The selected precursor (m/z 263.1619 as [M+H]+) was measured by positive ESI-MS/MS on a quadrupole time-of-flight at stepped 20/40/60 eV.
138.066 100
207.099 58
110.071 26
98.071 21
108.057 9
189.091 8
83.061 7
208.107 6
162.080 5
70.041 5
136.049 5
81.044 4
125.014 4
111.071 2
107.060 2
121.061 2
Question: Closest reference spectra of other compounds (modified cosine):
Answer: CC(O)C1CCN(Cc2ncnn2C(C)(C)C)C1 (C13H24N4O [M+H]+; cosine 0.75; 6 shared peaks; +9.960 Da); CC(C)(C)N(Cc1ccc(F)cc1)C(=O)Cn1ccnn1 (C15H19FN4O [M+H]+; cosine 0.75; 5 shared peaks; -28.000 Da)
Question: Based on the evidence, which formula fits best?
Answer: C12H18N6O
Question: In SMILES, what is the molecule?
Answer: Cc1cc(NC(=O)Cn2cncn2)n(C(C)(C)C)n1
Question: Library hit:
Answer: N-(1-tert-butyl-3-methyl-1H-pyrazol-5-yl)-2-(1H-1,2,4-triazol-1-yl)acetamide
